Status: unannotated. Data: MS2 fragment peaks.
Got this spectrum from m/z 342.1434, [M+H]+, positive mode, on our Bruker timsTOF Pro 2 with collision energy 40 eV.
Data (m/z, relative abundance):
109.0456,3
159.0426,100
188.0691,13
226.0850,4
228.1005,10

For [M+H]+ the neutral molecule weighs 342.1434 - 1.0073 = 341.1361.
Mass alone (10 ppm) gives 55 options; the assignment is C16H18F3N3O2, error +3.0 ppm, RDBE 8.
Main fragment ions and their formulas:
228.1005 C12H13F3N+, loss of C4H6N2O2
226.0850 C12H11F3N+, loss of C4H8N2O2
188.0691 C9H9F3N+, loss of C7H10N2O2
159.0426 C8H6F3+, loss of C8H13N3O2
Output: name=(3R,4R)-4-[(1-methyl-1H-pyrazol-4-yl)oxy]-1-{[3-(trifluoromethyl)phenyl]methyl}pyrrolidin-3-ol; formula=C16H18F3N3O2; smiles=Cn1cc(OC2CN(Cc3cccc(C(F)(F)F)c3)CC2O)cn1
